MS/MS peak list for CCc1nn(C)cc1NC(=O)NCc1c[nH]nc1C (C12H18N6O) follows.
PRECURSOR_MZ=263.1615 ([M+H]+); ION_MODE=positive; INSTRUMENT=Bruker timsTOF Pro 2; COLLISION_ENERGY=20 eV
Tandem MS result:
83.061:2[C4H7N2+] 95.061:9[C5H7N2+] 112.088:5[C5H10N3+] 152.083:100[C7H10N3O+] 169.109:7[C7H13N4O+] 181.109:6[C8H13N4O+] 263.162:36[C12H19N6O+]
CCS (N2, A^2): 165.2
